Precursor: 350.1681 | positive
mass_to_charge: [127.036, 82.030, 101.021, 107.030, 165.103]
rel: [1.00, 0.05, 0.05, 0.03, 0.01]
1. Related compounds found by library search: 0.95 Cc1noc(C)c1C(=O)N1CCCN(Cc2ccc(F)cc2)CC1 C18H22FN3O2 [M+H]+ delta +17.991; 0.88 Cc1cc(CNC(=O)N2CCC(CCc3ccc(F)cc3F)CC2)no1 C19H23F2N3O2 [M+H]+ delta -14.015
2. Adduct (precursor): [M+H]+
3. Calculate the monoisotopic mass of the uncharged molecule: 349.1602
4. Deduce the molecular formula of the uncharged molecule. C18H21F2N3O2
5. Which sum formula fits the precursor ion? C18H22F2N3O2+
6. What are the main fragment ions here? 127.036 C7H5F2+
7. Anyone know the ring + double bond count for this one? 9
8. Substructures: amide; tertiary amine; benzene ring; piperidine; aryl fluoride
9. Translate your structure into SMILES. Cc1noc(C)c1C(=O)NC1CCCN(Cc2c(F)cccc2F)C1
10. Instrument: Bruker timsTOF Pro 2
11. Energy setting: 60 eV
12. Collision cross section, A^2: 184.3
